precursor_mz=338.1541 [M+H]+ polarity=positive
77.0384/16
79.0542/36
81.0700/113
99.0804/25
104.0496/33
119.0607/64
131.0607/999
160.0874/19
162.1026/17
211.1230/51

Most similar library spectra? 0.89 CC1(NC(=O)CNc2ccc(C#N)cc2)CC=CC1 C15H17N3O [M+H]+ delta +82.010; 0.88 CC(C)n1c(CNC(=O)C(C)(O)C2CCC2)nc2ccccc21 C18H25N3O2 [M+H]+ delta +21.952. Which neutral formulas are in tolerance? C16H23N3O3S (+2.4 ppm), C21H20FNO2 (-2.9 ppm), C15H28ClNO3S (-3.0 ppm), C12H23N3O8 (-5.0 ppm), C13H27N3O3S2 (-7.6 ppm); 47 CHNOPSFCl formulas within 10 ppm. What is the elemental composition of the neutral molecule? C16H23N3O3S. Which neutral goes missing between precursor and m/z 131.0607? C8H17NO3S. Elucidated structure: COC1(CS(=O)(=O)N(C)Cc2nc3ccccc3[nH]2)CCCC1. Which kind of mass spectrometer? Bruker timsTOF Pro 2. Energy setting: 40 eV. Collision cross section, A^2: 175.3.
